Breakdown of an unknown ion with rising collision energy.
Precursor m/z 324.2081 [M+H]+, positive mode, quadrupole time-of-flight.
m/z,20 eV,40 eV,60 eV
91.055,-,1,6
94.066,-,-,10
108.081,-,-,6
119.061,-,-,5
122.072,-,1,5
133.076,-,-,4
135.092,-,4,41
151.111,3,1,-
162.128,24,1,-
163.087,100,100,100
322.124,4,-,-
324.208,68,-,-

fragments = 163.087 C9H11N2O+; 162.128 C11H16N+; 135.092 C8H11N2+; 94.066 C6H8N+
formula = C20H25N3O
smiles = Cc1cc(C)c(NC(=O)N2CCCC2Cc2ccccc2)c(C)n1
name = 2-benzyl-N-(2,4,6-trimethylpyridin-3-yl)pyrrolidine-1-carboxamide
